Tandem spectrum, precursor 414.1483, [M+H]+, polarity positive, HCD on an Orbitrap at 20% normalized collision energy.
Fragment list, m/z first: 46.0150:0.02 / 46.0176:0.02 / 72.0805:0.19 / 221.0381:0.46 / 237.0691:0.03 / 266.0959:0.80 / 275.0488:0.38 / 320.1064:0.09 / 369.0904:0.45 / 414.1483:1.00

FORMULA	C21H23N3O4S
SMILES	CN(C)CCN(C(=O)CCOc1ccccc1)c1nc2cc3c(cc2s1)OCO3
